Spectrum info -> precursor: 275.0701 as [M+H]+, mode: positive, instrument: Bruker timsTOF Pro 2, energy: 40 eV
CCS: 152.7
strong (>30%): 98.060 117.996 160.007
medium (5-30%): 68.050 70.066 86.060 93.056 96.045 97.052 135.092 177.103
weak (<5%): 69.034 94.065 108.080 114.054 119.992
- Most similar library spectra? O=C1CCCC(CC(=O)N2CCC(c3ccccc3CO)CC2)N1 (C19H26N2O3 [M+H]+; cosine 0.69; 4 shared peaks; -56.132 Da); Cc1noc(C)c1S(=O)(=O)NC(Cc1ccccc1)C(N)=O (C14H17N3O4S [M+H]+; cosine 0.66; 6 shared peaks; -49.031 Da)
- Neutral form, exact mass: 274.0623
- Formulas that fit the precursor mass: C10H14N2O5S (+1.8 ppm), C7H15FN2O6S (-2.4 ppm), C11H10N6OS (-3.1 ppm), C11H16ClN2O2P (-3.5 ppm), C16H9F3O (+8.3 ppm); 47 CHNOPSFCl formulas within 10 ppm
- Determine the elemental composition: C10H14N2O5S
- Peak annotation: 160.007 C5H6NO3S+; 117.996 C3H4NO2S+; 98.060 C5H8NO+
- Which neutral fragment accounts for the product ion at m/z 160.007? C5H9NO2
- Enter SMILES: Cc1noc(C)c1S(=O)(=O)N1CCC(C(=O)O)C1
- Title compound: 1-[(3,5-dimethyl-1,2-oxazol-4-yl)sulfonyl]pyrrolidine-3-carboxylic acid
